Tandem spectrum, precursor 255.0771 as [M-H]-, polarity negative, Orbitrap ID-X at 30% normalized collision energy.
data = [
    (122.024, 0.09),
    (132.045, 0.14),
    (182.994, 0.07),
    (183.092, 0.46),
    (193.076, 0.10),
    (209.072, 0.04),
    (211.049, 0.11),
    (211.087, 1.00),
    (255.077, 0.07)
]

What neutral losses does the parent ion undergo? CO2 (carbon dioxide) to 211.087, CH2O2 (formic acid (or H2O + CO)) to 209.072
Determine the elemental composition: C14H12N2O3
Q: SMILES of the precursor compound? Cc1cccc(C(=O)O)c1NC(=O)c1ccncc1
